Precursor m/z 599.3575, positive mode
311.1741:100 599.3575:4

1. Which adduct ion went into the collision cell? [2M+Na]+
2. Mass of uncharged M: 288.1838
3. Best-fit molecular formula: C17H24N2O2
4. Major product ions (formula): 311.1741 C17H24N2NaO2+
5. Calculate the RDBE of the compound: 7
6. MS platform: Bruker timsTOF Pro 2
7. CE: 20/40/60 eV combined
8. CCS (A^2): 267.9
